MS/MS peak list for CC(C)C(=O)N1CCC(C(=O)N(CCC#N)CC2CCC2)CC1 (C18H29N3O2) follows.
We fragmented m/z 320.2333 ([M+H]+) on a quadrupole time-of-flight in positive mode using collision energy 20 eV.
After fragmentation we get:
112.076 = 58 = C6H10NO+; 182.119 = 12 = C10H16NO2+; 250.192 = 38 = C14H24N3O+; 320.234 = 100 = C18H30N3O2+
Collision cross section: 175.2
